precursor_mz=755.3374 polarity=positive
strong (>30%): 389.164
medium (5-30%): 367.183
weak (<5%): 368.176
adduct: [2M+Na]+
neutral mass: 366.1744
formula: C22H23FN2O2
instrument: Bruker timsTOF Pro 2
collision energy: 40 eV
ccs: 264.6
